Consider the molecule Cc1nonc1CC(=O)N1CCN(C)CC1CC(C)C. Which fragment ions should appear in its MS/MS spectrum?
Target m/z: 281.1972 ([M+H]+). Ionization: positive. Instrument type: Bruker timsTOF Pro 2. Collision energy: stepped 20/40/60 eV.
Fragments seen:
83.0860 = 4 / 111.0556 = 43 / 114.1281 = 18 / 125.0714 = 5 / 127.0508 = 4 / 154.0981 = 3 / 157.1703 = 30 / 168.0772 = 7 / 224.1763 = 100 / 240.1711 = 6 / 281.1975 = 66
Ion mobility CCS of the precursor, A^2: 170.0
